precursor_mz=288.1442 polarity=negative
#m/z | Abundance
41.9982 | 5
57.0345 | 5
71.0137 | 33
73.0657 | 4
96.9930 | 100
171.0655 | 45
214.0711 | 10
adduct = [M-H]-
formula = C13H23NO6
precursor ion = C13H22NO6-
diagnostic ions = 41.9982 = cyanate
smiles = CC(C)(C)OC(=O)CC(NC(=O)OC(C)(C)C)C(=O)O
name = BOC-D-ASP(OTBU)-OH
instrument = Orbitrap ID-X, MSn scans merged into one pseudo-MS2
collision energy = merged NCE 15/20/40/60
